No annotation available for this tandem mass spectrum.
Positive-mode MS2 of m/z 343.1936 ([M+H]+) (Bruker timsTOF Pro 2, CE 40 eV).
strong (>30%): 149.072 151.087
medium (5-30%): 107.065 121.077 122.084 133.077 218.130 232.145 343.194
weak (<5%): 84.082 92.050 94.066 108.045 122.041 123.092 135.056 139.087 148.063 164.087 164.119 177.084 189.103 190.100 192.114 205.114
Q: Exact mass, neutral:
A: 342.1856
Q: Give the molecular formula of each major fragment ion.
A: 232.145 C13H18N3O+, 151.087 C8H11N2O+, 149.072 C8H9N2O+
Q: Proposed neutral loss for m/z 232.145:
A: C6H6FN
Q: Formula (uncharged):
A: C19H23FN4O
Q: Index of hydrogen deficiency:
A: 10
Q: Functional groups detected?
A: amide; aniline nitrogen; benzene ring; pyridine; piperidine; aryl fluoride
Q: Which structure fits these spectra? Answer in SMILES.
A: CN(C)c1ccncc1C(=O)N1CCC(Nc2ccc(F)cc2)CC1
